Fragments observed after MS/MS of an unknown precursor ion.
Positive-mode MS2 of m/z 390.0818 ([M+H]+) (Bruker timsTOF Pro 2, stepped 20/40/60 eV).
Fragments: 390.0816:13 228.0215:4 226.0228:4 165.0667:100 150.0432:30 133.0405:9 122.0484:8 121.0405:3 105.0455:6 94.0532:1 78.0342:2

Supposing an [M+H]+ ion, M works out to 390.0818 - 1.0073 = 389.0745 Da.
The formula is C18H20BrN3O2 (+1.6 ppm, RDBE 10).
Product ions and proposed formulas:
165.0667 C8H9N2O2+, loss of C10H12BrN
150.0432 C7H6N2O2+, loss of C11H15BrN
133.0405 C7H5N2O+, loss of C11H16BrNO
122.0484 C6H6N2O+, loss of C12H15BrNO
105.0455 C6H5N2+, loss of C12H16BrNO2
Possible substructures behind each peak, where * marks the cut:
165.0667 *C(=O)Nc1ccc(OC)nc1C
133.0405 *C(=O)Nc1ccc(*)nc1C
105.0455 *Nc1ccc(*)nc1C
We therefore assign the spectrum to Brc1ccccc1CC1CN(C(=O)Nc2ccc(OC)nc2C)C1, a compound of formula C18H20BrN3O2.
